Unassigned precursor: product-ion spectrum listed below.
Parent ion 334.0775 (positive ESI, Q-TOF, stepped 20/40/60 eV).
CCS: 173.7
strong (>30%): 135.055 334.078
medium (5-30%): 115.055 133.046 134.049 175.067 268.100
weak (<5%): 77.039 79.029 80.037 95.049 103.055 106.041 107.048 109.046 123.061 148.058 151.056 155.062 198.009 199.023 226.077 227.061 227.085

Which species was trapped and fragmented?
[M+H]+
Computed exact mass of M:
333.0696
How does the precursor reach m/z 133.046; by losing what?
C5H7N5O2S
What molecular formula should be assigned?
C14H12FN5O2S
Sum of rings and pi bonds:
11
Functional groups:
sulfonamide, benzene ring, pyrimidine, aryl fluoride
Top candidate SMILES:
O=S(=O)(Nc1nc2ncccn2n1)c1ccc(C2CC2)cc1F
